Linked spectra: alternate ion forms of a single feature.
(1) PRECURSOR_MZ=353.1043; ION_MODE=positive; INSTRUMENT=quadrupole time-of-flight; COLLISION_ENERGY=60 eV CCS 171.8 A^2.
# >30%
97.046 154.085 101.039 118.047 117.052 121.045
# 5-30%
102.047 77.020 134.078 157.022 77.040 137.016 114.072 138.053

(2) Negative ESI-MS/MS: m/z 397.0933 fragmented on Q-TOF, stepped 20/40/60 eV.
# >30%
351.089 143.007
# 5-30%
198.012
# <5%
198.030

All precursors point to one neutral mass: 352.0970 from 353.1043 as [M+H]+; 352.0951 from 397.0933 as [M+HCOO]-.
{"formula": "C15H17ClF4N2O", "fragments": "from the [M+H]+ precursor, 154.085 C6H11F3N+; 118.047 C5H6F2N+; 117.052 C6H7F2+; 102.047 C8H6+; 77.020 C3H3F2+", "smiles": "O=C(NCCc1ccc(F)cc1Cl)N1CCC(C(F)(F)F)CC1", "name": "N-[2-(2-chloro-4-fluorophenyl)ethyl]-4-(trifluoromethyl)piperidine-1-carboxamide"}
